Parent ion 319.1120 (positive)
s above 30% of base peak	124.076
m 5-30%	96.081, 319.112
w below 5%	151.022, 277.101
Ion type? [M+H]+. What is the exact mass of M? 318.1038. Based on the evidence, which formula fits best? C16H18N2O3S. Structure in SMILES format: O=C(NC1CC(=O)N(C2CC2)C1)C1CSc2ccccc2O1. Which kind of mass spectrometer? Bruker timsTOF Pro 2. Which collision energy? 20 eV. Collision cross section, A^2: 171.0.
